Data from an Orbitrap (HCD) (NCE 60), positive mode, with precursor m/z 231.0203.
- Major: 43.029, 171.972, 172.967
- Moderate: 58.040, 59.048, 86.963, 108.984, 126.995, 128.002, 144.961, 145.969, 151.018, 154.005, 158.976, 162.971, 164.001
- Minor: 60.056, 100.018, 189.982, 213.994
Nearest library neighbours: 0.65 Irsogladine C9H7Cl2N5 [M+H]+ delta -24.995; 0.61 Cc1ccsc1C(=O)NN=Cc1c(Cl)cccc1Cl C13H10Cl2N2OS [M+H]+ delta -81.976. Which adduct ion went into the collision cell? [M+H]+. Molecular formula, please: C8H8Cl2N4. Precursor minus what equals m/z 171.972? CH5N3. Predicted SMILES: NC(N)=NN=Cc1cccc(Cl)c1Cl.
